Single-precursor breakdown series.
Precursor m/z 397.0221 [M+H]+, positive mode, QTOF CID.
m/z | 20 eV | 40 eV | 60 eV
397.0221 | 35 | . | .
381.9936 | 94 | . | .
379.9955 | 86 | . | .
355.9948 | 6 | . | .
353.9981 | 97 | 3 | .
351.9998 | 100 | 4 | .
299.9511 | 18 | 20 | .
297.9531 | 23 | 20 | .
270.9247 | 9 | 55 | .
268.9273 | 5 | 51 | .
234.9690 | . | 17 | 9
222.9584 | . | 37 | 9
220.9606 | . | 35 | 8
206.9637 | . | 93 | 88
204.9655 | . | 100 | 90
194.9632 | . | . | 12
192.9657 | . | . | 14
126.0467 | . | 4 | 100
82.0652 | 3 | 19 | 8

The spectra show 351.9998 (C15H15BrNO2S+) as the strongest signal at low energy, with 126.0467 (C10H6+) taking its place at high energy.
- Annotate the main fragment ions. 379.9955 C16H15BrNO3S+; 351.9998 C15H15BrNO2S+; 297.9531 C11H9BrNO2S+; 268.9273 C10H6BrO2S+; 204.9655 C10H6Br+; 126.0467 C10H6+; 82.0652 C5H8N+
- Molecular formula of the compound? C16H17BrN2O3S
- Resolved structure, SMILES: NC(=O)C1CCN(S(=O)(=O)c2ccc(Br)c3ccccc23)CC1
